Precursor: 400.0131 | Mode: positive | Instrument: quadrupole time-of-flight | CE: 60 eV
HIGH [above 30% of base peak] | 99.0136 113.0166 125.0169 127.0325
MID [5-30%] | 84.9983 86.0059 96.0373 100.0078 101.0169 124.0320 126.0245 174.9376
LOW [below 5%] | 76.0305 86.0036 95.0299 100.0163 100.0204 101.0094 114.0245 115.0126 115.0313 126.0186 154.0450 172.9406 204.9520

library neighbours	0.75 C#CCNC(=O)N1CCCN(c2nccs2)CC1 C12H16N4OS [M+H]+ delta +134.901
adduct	[M+H]+
formula	C15H15BrFN3O2S
groups	amide; benzene ring; piperazine; thiazole; aryl fluoride; aryl bromide
name	2-(4-bromo-2-fluorophenoxy)-1-[4-(1,3-thiazol-2-yl)piperazin-1-yl]ethan-1-one
smiles	O=C(COc1ccc(Br)cc1F)N1CCN(c2nccs2)CC1
